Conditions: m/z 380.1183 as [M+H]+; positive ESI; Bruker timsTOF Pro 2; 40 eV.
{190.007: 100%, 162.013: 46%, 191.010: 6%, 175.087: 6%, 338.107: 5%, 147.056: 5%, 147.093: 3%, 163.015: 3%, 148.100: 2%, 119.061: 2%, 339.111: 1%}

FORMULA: C19H17N5O2S
GROUPS: amide, benzene ring, thiazole, pyrimidine
NAME: 1-{5-[2-(pyrimidin-2-yl)-1,3-thiazole-5-carbonyl]-2,3,4,5-tetrahydro-1H-1,5-benzodiazepin-1-yl}ethan-1-one
SMILES: N1(C(C)=O)CCCN(C(=O)c2cnc(-c3ncccn3)s2)c2ccccc21
